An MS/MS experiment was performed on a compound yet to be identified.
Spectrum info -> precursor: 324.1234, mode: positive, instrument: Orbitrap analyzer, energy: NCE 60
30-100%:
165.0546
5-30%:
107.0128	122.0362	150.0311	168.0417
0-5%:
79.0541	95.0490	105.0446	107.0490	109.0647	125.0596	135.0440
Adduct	[M+H]+
Neutral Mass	323.1158
Precursor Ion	C19H18NO4+
Fragments	168.0417 C8H8O4+, 165.0546 C9H9O3+, 150.0311 C8H6O3+
Diagnostic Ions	135.0440 = methylenedioxybenzyl or methoxybenzoyl
Formula	C19H17NO4
Rdbe	12
Groups	ester, methoxy, benzene ring, pyridine
Smiles	COc1cccc(OC)c1C(=O)Oc1cccc2ccc(C)nc12
Name	GNF-Pf-1456
